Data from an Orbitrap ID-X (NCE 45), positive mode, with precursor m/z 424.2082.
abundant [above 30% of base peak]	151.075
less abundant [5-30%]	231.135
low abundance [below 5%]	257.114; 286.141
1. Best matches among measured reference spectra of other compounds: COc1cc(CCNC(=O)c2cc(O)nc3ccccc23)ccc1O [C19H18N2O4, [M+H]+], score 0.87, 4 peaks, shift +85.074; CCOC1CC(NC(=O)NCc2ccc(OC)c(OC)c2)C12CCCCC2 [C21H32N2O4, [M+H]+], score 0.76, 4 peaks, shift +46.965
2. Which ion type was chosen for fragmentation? [M+H]+
3. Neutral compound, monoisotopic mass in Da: 423.2019
4. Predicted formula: C21H25N7O3
5. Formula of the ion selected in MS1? C21H26N7O3+
6. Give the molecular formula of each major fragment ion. 257.114 C12H13N6O+, 231.135 C11H15N6+, 151.075 C9H11O2+
7. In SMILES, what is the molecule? COc1ccc(CNC(=O)N2CC3CN(c4ccc5nncn5n4)CC3C2)cc1OC
